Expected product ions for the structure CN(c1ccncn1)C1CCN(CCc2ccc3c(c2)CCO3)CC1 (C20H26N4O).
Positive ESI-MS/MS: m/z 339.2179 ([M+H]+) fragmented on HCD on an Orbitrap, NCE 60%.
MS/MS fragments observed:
> 30 %: [147.0809 [C10H11O+]]
5–30 %: [119.0859 [C9H11+] / 91.0544 [C7H7+]]
≤ 5 %: [107.0494 [C7H7O+]]
